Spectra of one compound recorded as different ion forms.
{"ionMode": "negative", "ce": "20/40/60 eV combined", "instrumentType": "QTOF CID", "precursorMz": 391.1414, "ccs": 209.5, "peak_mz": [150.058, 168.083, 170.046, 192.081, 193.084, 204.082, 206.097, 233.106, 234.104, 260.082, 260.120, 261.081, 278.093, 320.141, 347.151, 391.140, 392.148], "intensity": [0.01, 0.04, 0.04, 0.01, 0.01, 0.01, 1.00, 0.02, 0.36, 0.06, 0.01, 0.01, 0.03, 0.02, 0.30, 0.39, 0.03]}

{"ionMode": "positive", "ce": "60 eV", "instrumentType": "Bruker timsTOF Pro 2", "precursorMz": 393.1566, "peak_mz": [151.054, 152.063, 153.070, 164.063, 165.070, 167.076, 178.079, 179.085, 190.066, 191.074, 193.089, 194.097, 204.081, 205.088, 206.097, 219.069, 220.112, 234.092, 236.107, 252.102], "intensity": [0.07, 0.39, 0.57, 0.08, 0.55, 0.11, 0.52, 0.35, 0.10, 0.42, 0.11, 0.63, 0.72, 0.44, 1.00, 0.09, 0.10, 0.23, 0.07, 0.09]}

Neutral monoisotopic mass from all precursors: 392.1487 from 391.1414 as [M-H]-, 392.1493 from 393.1566 as [M+H]+.
formula: C21H20N4O4
fragments: from the [M-H]- precursor, 347.151 C20H19N4O2-; 260.082 C16H10N3O-; 234.104 C15H12N3-
smiles: Cc1c(C(=O)N2CCOCC2C(=O)O)nnn1-c1ccc(-c2ccccc2)cc1
